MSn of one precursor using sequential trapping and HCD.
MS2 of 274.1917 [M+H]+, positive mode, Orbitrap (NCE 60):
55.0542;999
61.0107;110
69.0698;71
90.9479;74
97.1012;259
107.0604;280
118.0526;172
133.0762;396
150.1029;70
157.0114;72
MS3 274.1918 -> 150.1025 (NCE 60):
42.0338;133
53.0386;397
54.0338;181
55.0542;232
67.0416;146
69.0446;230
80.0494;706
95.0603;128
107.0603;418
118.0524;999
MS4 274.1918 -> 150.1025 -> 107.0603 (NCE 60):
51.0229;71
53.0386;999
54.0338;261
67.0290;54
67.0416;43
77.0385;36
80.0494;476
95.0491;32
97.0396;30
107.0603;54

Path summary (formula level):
C16H24N3O+ -(C8H12O)-> C8H12N3+ -(C2H5N)-> C6H7N2+
formula	C16H23N3O
smiles	CC1(C)CCC(C(=O)NC2(c3ncccn3)CCC2)C1
